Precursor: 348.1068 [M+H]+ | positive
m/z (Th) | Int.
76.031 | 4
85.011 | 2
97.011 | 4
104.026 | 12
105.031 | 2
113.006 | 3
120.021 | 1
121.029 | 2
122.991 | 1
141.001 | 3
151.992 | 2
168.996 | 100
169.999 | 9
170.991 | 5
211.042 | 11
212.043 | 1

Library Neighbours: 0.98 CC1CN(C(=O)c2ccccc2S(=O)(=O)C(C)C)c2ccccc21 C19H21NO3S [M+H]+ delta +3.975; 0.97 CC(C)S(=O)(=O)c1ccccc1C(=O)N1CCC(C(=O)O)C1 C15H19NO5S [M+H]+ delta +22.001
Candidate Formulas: C18H18FNO3S (+1.1 ppm), C15H16F3NO5 (+4.2 ppm), C10H15ClFN9O2 (-7.5 ppm); 83 CHNOPSFCl formulas within 10 ppm
Formula: C18H18FNO3S
Fragments: 211.042 C10H11O3S+; 168.996 C7H5O3S+; 113.006 C5H5OS+; 104.026 C7H4O+; 97.011 C5H5S+; 76.031 C6H4+
Smiles: CC(C)S(=O)(=O)c1ccccc1C(=O)N1CCc2ccc(F)cc21
Instrument: Bruker timsTOF Pro 2
Collision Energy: stepped 20/40/60 eV
Ccs: 172.5
